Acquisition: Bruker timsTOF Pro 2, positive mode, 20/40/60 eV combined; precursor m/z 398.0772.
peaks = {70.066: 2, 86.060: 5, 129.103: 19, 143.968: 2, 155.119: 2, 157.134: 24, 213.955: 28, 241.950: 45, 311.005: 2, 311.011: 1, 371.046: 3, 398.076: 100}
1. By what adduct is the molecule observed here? [M+H]+
2. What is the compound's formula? C17H20ClN3O2S2
3. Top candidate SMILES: O=C(Cc1csc(-c2ccc(Cl)s2)n1)N1CCC(N2CCC(O)C2)C1
